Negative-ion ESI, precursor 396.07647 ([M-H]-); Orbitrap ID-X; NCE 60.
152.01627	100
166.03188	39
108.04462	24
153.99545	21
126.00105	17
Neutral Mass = 397.0831
Candidate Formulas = C20H22Cl2FNS (+0.9 ppm), C13H21ClF4NO4P (+1.2 ppm), C17H19NO8S (+1.5 ppm), C18H21ClNO5P (-2.1 ppm), C8H16ClF4N9OS (+3.6 ppm); 95 CHNOPSFCl formulas within 5 ppm
Formula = C17H19NO8S
Smiles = Cc1oc(=O)oc1COC(=O)C1=C(C2CCCO2)SC2C(C(C)O)C(=O)N12
